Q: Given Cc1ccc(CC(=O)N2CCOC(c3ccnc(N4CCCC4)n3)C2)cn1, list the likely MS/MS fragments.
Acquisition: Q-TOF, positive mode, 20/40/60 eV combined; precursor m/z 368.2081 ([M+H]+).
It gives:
strong (>30%): 106.065 134.060 235.156 368.208
medium (5-30%): 77.039 122.072 162.103 164.119 177.103 178.102 192.114
weak (<5%): 72.045 79.054 123.092 133.076 150.067 150.103 180.114 190.097
CCS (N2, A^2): 177.5
